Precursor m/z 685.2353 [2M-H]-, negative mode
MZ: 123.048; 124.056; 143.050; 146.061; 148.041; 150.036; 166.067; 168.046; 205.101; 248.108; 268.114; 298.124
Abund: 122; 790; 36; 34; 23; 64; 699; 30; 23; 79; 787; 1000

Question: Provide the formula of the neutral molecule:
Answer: C19H18FNO4
Question: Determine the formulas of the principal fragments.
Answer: 298.124 C18H17FNO2-; 166.067 C9H9FNO-; 124.056 C7H7FN-
Question: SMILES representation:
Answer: O=C(O)Cc1ccc(NC(=O)CC2OCCc3ccccc32)cc1F
Question: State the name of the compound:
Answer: 2-{4-[2-(3,4-dihydro-1H-2-benzopyran-1-yl)acetamido]-2-fluorophenyl}acetic acid
Question: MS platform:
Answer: Bruker timsTOF Pro 2
Question: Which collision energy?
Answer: 60 eV
Question: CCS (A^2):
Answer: 261.5
